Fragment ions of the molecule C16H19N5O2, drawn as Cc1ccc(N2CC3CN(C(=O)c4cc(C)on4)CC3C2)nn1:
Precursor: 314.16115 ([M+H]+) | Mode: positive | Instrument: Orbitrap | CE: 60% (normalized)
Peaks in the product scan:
44.04949	28	C2H6N+
82.06496	21	C5H8N+
95.06022	75	C5H7N2+
110.07118	26	C5H8N3+
122.07112	100	C6H8N3+
124.08672	19	C6H10N3+
136.08687	29	C7H10N3+
138.10242	16	C7H12N3+
146.07114	19	C8H8N3+
160.08687	70	C9H10N3+
162.10251	51	C9H12N3+
205.14481	58	C11H17N4+
